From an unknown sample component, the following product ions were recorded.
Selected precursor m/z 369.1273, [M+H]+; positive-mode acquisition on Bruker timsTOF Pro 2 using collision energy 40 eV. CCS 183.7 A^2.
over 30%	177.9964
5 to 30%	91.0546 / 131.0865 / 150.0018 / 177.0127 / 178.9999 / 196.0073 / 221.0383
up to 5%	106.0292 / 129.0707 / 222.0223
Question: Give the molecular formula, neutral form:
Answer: C20H20N2O3S
Question: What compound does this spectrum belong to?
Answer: 4-[2-(furan-3-yl)-1,3-thiazole-4-carbonyl]-2-(2-phenylethyl)morpholine
Question: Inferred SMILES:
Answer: O=C(c1csc(-c2ccoc2)n1)N1CCOC(CCc2ccccc2)C1
